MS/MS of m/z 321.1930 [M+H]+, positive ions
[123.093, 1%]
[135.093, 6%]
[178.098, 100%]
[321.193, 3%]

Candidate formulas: C14H29N2O4P (-2.4 ppm), C16H24N4O3 (+2.8 ppm), C11H24F4N4O2 (+6.8 ppm), C15H28O7 (+6.9 ppm); 19 CHNOPSFCl formulas within 10 ppm
Formula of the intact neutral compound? C16H24N4O3
For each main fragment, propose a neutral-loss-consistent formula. 178.098 C9H12N3O+, 135.093 C8H11N2+
What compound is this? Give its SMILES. O=C(NCc1cnc2n1CCCC2)N1CCOC2(CCOC2)C1
Library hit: N-({5H,6H,7H,8H-imidazo[1,2-a]pyridin-3-yl}methyl)-2,6-dioxa-9-azaspiro[4.5]decane-9-carboxamide
Which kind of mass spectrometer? Bruker timsTOF Pro 2
Energy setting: 40 eV
CCS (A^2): 176.0
